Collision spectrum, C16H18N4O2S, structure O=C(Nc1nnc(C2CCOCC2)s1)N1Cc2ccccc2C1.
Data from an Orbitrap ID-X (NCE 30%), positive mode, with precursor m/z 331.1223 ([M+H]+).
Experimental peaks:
-----
(212.048 100)
(146.059 77)
(120.080 63)
(331.122 12)
(194.038 5)
-----
